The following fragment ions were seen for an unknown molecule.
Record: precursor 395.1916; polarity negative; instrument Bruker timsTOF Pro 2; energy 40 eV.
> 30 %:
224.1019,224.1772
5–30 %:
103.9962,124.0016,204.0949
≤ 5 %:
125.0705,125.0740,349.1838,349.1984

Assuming [M+HCOO]-, what neutral mass results? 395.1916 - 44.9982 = 350.1934 Da.
Accurate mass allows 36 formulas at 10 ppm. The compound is C15H25F3N4O2 (+1.2 ppm, 4 rings plus double bonds).
Can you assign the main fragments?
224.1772 C12H22N3O-, loss of C4H4F3NO3
224.1019 C8H13F3N3O-, loss of C8H13NO3
204.0949 C8H12F2N3O-, loss of C8H14FNO3
125.0705 C6H9N2O-, loss of C10H17F3N2O3
124.0016 C3HF3NO-, loss of C13H25N3O3
Substructures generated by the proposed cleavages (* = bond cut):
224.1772 *N1CCC(NC(=O)NC2CCCCC2)CC1
224.1019 *NC1CCN(C(=O)NCC(F)(F)F)CC1
124.0016 *C(=O)NCC(F)(F)F
So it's FC(F)(F)CNC(=O)N1CCC(NC(=O)NC2CCCCC2)CC1, which fits C15H25F3N4O2.
